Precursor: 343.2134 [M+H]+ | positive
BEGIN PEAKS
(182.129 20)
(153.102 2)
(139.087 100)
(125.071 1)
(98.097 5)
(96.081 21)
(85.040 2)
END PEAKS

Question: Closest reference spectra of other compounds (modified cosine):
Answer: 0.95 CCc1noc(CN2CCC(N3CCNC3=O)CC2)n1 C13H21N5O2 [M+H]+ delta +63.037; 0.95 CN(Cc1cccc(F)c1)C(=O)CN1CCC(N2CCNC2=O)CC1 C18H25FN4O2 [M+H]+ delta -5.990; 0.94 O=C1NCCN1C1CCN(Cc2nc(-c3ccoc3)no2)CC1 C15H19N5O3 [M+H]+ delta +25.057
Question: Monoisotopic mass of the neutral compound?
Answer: 342.2056
Question: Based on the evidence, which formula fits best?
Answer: C19H26N4O2
Question: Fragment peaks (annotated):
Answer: 182.129 C9H16N3O+; 139.087 C7H11N2O+; 98.097 C6H12N+; 96.081 C6H10N+
Question: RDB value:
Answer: 9
Question: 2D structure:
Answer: N1(C(=O)CCN2CCC(N3CCNC3=O)CC2)CCc2ccccc21
Question: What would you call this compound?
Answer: 1-{1-[3-(2,3-dihydro-1H-indol-1-yl)-3-oxopropyl]piperidin-4-yl}imidazolidin-2-one
Question: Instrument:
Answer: Bruker timsTOF Pro 2
Question: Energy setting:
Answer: 40 eV
Question: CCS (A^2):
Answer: 180.6
